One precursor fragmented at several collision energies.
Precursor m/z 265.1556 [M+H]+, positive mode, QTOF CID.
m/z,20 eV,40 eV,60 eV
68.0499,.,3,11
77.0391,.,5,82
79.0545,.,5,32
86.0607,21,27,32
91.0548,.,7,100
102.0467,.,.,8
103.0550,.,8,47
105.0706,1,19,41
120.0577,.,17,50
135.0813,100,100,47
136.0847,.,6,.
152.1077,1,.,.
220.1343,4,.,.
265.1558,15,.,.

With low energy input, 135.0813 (C9H11O+) is the prominent product ion; with high energy input, 91.0548 (C7H7+) is.
1. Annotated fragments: 135.0813 C9H11O+; 120.0577 C8H8O+; 105.0706 C8H9+; 103.0550 C8H7+; 91.0548 C7H7+; 86.0607 C4H8NO+; 79.0545 C6H7+; 77.0391 C6H5+
2. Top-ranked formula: C14H20N2O3
3. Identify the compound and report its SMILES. COc1cc(CNC(=O)C2CC(O)CN2)ccc1C
